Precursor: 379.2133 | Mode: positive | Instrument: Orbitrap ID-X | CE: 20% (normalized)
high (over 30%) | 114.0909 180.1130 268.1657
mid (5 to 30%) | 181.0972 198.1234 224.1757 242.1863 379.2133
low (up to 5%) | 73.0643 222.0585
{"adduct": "[M+H]+", "candidate_formulas": "C22H26N4O2 (+1.2 ppm), C14H27F5N4O2 (+1.6 ppm), C19H27FN4O3 (-1.8 ppm); 27 CHNOPSFCl formulas within 5 ppm", "formula": "C19H27FN4O3", "fragments": "268.1657 C13H22N3O3+; 180.1130 C9H14N3O+; 114.0909 C6H12NO+", "smiles": "CC(C)C(=O)NCCNC(=O)C1CCCN(C(=O)Nc2ccccc2F)C1"}
